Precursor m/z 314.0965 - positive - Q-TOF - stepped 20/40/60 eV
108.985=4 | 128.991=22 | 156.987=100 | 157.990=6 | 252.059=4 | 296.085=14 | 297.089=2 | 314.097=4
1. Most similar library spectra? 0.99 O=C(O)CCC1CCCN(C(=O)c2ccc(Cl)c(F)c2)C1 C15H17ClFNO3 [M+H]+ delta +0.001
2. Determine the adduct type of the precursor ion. [M+H]+
3. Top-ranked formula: C15H17ClFNO3
4. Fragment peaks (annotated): 296.085 C15H16ClFNO2+; 252.059 C13H12ClFNO+; 156.987 C7H3ClFO+; 128.991 C6H3ClF+
5. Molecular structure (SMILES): O=C(O)CCC1CCCN(C(=O)c2cc(Cl)ccc2F)C1
